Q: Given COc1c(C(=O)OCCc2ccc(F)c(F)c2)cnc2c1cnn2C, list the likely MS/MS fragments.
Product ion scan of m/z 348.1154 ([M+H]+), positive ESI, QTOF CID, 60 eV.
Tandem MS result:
m=208.0727 h=10 / m=176.0465 h=100 / m=162.0672 h=5 / m=149.0586 h=27 / m=148.0511 h=41 / m=132.0565 h=68 / m=121.0635 h=9 / m=121.0428 h=7 / m=120.0560 h=41 / m=108.0559 h=5 / m=101.0390 h=9 / m=93.0455 h=37
